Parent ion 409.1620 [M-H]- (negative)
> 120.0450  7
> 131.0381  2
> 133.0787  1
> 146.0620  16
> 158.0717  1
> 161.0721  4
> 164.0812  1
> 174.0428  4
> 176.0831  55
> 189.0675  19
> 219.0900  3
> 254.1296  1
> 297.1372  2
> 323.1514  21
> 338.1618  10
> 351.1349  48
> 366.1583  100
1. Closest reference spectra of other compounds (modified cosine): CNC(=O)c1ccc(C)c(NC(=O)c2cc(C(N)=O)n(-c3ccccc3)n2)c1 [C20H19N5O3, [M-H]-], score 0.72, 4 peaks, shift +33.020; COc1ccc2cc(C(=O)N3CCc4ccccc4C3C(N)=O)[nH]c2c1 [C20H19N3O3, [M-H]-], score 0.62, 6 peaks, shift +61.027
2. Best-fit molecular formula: C20H22N6O4
3. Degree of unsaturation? 13
4. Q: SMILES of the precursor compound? CC1(c2cccc(C(=O)NCC3CCn4ncc(C(N)=O)c4C3)c2)NC(=O)NC1=O
5. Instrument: Bruker timsTOF Pro 2
6. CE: 40 eV
7. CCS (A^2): 193.5
